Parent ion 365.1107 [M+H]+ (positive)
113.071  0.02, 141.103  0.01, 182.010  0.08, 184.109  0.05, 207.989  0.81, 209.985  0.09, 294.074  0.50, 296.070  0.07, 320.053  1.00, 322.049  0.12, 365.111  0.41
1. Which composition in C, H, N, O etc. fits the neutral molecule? C16H20N4O2S2
2. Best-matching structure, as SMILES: CCNC(=O)N1CCC(NC(=O)c2sc(-c3ccsc3)nc2C)C1
3. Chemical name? N-[1-(ethylcarbamoyl)pyrrolidin-3-yl]-4-methyl-2-(thiophen-3-yl)-1,3-thiazole-5-carboxamide
4. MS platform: Bruker timsTOF Pro 2
5. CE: 20 eV
6. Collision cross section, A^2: 189.7
